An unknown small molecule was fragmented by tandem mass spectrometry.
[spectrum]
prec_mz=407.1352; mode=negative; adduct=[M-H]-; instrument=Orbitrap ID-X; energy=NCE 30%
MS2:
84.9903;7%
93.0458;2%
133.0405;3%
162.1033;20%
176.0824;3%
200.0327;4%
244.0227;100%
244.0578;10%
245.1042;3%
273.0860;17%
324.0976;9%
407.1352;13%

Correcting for [M-H]-, the parent compound comes out at 407.1352 + 1.0073 = 408.1425 Da.
Mass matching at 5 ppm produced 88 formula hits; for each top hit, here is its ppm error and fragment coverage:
C16H21ClN8O3 -0.1 ppm, 96%
C15H21N8O4P +0.3 ppm, 96%
C12H19F3N10OS +2.1 ppm, 98%
C19H19F3N4O3 +3.8 ppm, 100%
With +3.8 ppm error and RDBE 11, C19H19F3N4O3 fits the fragments better than the alternatives.
Here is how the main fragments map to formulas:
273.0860 C12H12F3N2O2-, loss of C7H6N2O
244.0227 C10H5F3NO3-, loss of C9H13N3
200.0327 C9H5F3NO-, loss of C10H13N3O2
162.1033 C9H12N3-, loss of C10H6F3NO3
84.9903 CF3O-, loss of C18H18N4O2
Substructure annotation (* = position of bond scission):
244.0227 *C(=O)CNC(=O)c1ccc(OC(F)(F)F)cc1
162.1033 *N1CCN(c2ccccn2)CC1
84.9903 *OC(F)(F)F
The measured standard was N-{2-OXO-2-[4-(PYRIDIN-2-YL)PIPERAZIN-1-YL]ETHYL}-4-(TRIFLUOROMETHOXY)BENZAMIDE (C19H19F3N4O3), SMILES O=C(NCC(=O)N1CCN(c2ccccn2)CC1)c1ccc(OC(F)(F)F)cc1.
